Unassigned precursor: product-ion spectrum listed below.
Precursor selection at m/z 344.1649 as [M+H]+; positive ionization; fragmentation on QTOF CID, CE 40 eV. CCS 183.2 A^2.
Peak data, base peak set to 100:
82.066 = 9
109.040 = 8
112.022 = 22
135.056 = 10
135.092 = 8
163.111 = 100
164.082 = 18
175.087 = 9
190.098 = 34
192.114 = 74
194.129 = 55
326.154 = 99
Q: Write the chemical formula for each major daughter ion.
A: 326.154 C15H24N3O3S+; 194.129 C10H16N3O+; 192.114 C10H14N3O+
Q: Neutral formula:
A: C15H25N3O4S
Q: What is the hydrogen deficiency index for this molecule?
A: 5
Q: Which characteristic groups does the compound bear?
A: carboxylic acid; sulfonamide; piperidine; imidazole
Q: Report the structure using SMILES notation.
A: Cc1nc(C2CCN(S(=O)(=O)CCC(C)C)CC2)[nH]c1C(=O)O
